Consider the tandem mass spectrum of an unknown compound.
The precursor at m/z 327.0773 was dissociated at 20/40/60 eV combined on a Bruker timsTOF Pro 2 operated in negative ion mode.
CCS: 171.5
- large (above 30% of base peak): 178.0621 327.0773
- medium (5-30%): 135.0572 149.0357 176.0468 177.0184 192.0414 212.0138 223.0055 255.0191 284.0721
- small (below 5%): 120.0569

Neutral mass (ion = [M-H]-): 327.0773 + 1.0073 = 328.0846 Da.
Accurate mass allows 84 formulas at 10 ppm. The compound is C12H16N4O5S (+1.3 ppm, 7 rings plus double bonds).
Fragment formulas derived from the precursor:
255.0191 C8H7N4O4S-, loss of C4H8O
212.0138 C7H6N3O3S-, loss of C5H9NO2
178.0621 C8H8N3O2-, loss of C4H7NO3S
176.0468 C8H6N3O2-, loss of C4H9NO3S
120.0569 C6H6N3-, loss of C6H9NO5S
Structure: CCC(CO)NS(=O)(=O)c1cnc2c(c1)c(=O)[nH]c(=O)n2C (C12H16N4O5S).
